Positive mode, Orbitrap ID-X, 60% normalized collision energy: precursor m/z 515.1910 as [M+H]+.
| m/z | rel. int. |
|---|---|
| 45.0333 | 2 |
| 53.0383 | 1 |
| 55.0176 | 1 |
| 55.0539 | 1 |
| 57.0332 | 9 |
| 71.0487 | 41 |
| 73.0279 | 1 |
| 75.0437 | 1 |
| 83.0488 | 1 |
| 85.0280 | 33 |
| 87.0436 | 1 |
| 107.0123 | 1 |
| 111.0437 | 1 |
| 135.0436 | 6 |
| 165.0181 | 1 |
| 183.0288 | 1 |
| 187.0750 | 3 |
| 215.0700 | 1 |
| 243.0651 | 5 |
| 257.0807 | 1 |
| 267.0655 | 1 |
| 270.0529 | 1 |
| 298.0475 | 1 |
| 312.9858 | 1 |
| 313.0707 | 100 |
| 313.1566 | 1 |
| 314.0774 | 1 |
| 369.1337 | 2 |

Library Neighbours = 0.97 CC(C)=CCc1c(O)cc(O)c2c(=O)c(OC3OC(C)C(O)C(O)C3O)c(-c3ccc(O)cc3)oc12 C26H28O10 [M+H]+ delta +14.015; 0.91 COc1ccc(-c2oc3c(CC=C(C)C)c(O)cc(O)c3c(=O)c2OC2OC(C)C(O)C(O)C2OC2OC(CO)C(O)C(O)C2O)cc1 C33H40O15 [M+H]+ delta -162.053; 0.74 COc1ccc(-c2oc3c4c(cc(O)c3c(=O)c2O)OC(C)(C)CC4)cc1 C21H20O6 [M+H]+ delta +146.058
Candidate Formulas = C22H35N4O4PS2 (0.0 ppm), C21H23FN10O5 (+0.1 ppm), C27H30O10 (-0.3 ppm), C23H32ClF5N2OS (-1.3 ppm), C25H36Cl2N2O3S (+2.6 ppm); 224 CHNOPSFCl formulas within 5 ppm
Formula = C27H30O10
Np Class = Shikimates and Phenylpropanoids > Flavonoids > Flavonols
Smiles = c1cc(OC)ccc1-c1oc2c(CC=C(C)C)c(O)cc(O)c2c(=O)c1OC1OC(C)C(O)C(O)C1O
Name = Baohuoside I
Main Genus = Epimedium
